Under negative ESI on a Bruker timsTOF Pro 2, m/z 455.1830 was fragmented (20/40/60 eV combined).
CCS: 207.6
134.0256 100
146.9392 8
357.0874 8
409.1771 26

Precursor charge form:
[M+HCOO]-
Possible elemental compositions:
C23H26N2O5 (+1.5 ppm), C17H27N6O4P (+4.0 ppm), C16H26F4N6S (-6.8 ppm), C12H30Cl2F2N8O (-9.7 ppm); 123 CHNOPSFCl formulas within 10 ppm
MolecularFormula:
C23H26N2O5
Precursor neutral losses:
CH2O2 (formic acid from the adduct) to 409.1771
Please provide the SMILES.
c12ccccc1n(CCCC(=O)NCc1cc3c(cc1OCC)CC(C)O3)c(=O)o2
